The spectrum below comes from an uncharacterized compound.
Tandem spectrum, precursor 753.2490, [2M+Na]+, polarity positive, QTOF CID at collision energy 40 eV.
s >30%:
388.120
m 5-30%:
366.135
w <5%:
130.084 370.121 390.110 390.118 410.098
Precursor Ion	C36H46N2NaO10S2+
Formula	C18H23NO5S
Groups	carboxylic acid, amide, sulfone, benzene ring, pyrrolidine
Smiles	CC1(C(=O)O)CCN(C(=O)CCS(=O)(=O)c2ccc3c(c2)CCC3)C1
